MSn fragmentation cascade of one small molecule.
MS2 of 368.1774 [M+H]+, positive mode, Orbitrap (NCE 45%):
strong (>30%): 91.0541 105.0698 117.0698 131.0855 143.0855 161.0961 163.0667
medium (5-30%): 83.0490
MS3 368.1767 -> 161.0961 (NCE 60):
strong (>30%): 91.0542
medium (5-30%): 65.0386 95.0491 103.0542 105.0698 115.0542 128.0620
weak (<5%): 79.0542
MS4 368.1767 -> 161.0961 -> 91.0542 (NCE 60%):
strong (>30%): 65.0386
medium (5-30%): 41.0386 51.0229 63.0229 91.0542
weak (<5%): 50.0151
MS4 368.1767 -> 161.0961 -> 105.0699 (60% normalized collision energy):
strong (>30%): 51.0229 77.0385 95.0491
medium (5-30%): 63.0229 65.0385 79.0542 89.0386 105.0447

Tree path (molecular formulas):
C21H23FN3O2+ -(C10H10FN3O)-> C11H13O+ -(C4H6O)-> C7H7+
C21H23FN3O2+ -(C10H10FN3O)-> C11H13O+ -(C3H4O)-> C8H9+
formula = C21H22FN3O2
smiles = Cn1c(CNC(=O)C2(c3ccccc3)CCOCC2)nc2cc(F)ccc21
